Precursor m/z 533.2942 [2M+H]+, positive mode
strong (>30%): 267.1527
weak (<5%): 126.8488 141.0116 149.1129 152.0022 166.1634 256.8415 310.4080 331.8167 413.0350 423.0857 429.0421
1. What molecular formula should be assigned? C14H19FN2O2
2. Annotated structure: O=C(NCc1cccc(F)c1)NC1CCC(O)CC1
3. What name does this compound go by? 1-[(3-fluorophenyl)methyl]-3-(4-hydroxycyclohexyl)urea
4. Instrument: Bruker timsTOF Pro 2
5. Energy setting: 20 eV
6. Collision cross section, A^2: 234.4
